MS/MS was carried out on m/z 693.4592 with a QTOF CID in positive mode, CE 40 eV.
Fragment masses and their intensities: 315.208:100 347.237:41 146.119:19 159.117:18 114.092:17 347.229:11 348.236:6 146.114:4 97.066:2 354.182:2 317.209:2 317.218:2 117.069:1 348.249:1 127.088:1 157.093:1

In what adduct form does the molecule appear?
[2M+H]+
Formula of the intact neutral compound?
C20H30N2O3
Deduced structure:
COC1(CNC(=O)NC2c3ccccc3CCC2(C)C)CCOCC1
Name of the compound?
1-(2,2-dimethyl-1,2,3,4-tetrahydronaphthalen-1-yl)-3-[(4-methoxyoxan-4-yl)methyl]urea
